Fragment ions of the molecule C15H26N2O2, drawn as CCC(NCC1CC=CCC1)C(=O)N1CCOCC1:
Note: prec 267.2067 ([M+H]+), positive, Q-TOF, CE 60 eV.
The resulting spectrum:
MZ = { 95.0857,67.0545,93.0701,77.0384,91.0543,72.0810,79.0544,65.0388 };
h = { 1000,830,457,373,333,260,151,136 };
ion = ["C7H11+","C5H7+","C7H9+","C6H5+","C7H7+","C4H10N+","C6H7+","C5H5+"]
